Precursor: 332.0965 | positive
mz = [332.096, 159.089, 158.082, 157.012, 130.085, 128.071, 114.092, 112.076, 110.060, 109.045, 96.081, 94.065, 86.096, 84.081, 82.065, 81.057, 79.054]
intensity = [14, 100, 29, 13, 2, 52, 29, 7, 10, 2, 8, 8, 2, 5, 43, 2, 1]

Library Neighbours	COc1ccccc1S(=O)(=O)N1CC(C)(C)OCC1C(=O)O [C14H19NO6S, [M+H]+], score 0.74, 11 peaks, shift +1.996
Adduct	[M+H]+
Formula	C14H18FNO5S
Precursor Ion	C14H19FNO5S+
Fragments	159.089 C7H13NO3+, 158.082 C7H12NO3+, 157.012 C7H6FOS+, 128.071 C6H10NO2+, 114.092 C6H12NO+, 110.060 C6H8NO+, 96.081 C6H10N+, 82.065 C5H8N+
Smiles	Cc1ccc(S(=O)(=O)N2CC(C)(C)OCC2C(=O)O)cc1F
Instrument	Bruker timsTOF Pro 2
Collision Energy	20/40/60 eV combined
Ccs	172.9
